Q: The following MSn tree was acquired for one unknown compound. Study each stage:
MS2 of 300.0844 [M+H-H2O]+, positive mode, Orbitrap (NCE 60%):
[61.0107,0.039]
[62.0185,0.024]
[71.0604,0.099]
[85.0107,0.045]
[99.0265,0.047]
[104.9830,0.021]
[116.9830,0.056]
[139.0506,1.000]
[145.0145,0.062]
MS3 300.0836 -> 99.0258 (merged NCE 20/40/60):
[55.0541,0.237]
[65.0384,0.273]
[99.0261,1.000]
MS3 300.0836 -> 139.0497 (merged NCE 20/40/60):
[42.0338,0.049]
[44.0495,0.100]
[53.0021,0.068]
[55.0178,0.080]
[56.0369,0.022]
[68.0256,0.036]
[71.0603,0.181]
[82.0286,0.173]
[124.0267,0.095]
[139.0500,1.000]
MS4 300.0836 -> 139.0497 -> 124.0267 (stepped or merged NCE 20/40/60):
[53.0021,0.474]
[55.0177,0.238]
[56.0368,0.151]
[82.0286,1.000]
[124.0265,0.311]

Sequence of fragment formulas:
C12H18N3O2S2+ -(C7H11N3O2S)-> C5H7S+
C12H18N3O2S2+ -(C6H11NS2)-> C6H7N2O2+ -(CH3)-> C5H4N2O2+
{"formula": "C12H19N3O3S2", "smiles": "C1SCCSCC1(O)CNC(=O)c1cn(C)nc1OC"}
